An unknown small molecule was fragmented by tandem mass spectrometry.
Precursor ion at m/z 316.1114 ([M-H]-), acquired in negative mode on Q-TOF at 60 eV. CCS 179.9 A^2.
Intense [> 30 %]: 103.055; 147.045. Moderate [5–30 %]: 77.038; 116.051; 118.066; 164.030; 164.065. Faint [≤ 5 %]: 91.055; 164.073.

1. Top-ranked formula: C18H20ClNO2
2. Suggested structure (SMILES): Cc1cc(Cl)cc(C)c1CNC(Cc1ccccc1)C(=O)O
